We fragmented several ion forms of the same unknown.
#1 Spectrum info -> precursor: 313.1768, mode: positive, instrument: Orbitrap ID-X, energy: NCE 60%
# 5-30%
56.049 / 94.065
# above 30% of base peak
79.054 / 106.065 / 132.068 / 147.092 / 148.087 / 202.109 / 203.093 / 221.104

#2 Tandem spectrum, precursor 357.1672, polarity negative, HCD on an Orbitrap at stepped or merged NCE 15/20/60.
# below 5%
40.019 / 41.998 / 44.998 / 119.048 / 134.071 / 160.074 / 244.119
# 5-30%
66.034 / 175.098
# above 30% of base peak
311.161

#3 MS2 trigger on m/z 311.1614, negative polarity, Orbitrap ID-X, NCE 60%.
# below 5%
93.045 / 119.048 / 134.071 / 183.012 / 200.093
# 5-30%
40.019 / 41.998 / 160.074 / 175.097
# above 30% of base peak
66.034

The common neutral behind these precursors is 312.1695 from 313.1768 as [M+H]+; 312.1690 from 357.1672 as [M+HCOO]-; 312.1687 from 311.1614 as [M-H]-.
Question: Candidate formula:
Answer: C16H20N6O
Question: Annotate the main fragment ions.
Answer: from the [M-H]- precursor, 175.097 C9H11N4-, 160.074 C8H8N4-, 66.034 C4H4N-, 41.998 CNO-, 40.019 C2H2N-
Question: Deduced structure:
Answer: Cc1nn(C)c(C)c1-c1cc(C(=O)NCCn2cccc2)[nH]n1
